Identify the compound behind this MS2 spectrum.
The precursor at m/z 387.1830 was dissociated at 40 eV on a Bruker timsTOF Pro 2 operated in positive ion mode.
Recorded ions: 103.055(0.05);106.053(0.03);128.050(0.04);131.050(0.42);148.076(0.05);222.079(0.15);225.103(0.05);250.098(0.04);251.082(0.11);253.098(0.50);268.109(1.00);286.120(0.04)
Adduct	[M+H]+
Formula	C23H22N4O2
Smiles	c12ccccc1CCN2C(=O)c1ccc(NCCc2cccc(C(N)=O)c2)nc1
